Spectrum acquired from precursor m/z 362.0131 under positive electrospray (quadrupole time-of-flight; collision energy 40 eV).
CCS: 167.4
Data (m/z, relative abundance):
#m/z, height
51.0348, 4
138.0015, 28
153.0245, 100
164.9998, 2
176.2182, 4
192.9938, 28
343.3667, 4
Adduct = [M+H-CH3OH]+
Formula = C15H14F3NO4S2
Smiles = COC(=O)c1c(NS(=O)(=O)c2ccccc2C(F)(F)F)sc(C)c1C
